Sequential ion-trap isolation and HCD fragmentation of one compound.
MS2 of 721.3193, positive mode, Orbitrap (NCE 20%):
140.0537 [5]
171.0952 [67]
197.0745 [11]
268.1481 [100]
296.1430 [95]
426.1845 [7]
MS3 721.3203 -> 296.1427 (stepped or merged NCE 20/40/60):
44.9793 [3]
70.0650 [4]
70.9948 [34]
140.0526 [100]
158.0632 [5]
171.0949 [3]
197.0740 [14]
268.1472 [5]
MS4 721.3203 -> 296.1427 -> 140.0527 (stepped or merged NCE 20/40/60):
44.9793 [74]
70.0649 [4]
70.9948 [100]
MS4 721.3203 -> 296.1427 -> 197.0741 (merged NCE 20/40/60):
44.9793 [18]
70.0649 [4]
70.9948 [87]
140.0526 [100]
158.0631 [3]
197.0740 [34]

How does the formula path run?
C37H49N6O5S2+ -(C23H27N3O3S)-> C14H22N3O2S+ -(C7H12N2O2)-> C7H10NS+
C37H49N6O5S2+ -(C23H27N3O3S)-> C14H22N3O2S+ -(C5H9NO)-> C9H13N2OS+
Q: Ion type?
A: [M+H]+
Q: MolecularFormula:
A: C37H48N6O5S2
Q: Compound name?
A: ritonavir
Q: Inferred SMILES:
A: CC(C)c1nc(CN(C)C(=O)NC(C(=O)NC(Cc2ccccc2)CC(O)C(Cc2ccccc2)NC(=O)OCc2cncs2)C(C)C)cs1
